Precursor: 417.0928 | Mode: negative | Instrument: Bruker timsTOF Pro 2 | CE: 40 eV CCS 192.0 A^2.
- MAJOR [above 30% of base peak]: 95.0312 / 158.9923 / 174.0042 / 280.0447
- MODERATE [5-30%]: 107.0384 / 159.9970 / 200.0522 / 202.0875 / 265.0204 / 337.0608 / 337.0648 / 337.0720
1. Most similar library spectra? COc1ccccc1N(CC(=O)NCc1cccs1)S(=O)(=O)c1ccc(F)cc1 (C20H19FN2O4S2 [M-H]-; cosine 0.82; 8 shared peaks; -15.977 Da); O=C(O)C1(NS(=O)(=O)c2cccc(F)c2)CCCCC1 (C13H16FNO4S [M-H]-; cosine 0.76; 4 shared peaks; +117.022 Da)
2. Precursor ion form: [M-H]-
3. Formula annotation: C20H19FN2O5S
4. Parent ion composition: C20H18FN2O5S-
5. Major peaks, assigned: 337.0648 C18H13N2O3S-, 280.0447 C13H11FNO3S-, 174.0042 C6H5FNO2S-, 158.9923 C6H4FO2S-, 95.0312 C6H4F-
6. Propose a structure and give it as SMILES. COc1ccccc1N(CC(=O)NCc1ccco1)S(=O)(=O)c1ccc(F)cc1
